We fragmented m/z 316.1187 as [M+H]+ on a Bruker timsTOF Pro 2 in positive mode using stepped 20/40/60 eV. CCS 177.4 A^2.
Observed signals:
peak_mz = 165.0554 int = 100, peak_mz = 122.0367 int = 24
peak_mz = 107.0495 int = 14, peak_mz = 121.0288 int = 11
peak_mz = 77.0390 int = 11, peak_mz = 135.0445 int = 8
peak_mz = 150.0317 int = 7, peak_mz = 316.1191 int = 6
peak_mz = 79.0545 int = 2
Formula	C17H17NO5
Groups	carboxylic acid, amide, methoxy, benzene ring
Smiles	COc1cccc(C(=O)NCc2ccc(C(=O)O)cc2)c1OC
